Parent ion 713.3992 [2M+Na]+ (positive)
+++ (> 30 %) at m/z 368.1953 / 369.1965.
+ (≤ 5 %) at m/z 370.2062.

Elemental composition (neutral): C19H27N3O3. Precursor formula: C38H54N6NaO6+. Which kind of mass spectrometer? Bruker timsTOF Pro 2. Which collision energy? 20/40/60 eV combined. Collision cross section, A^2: 260.6.
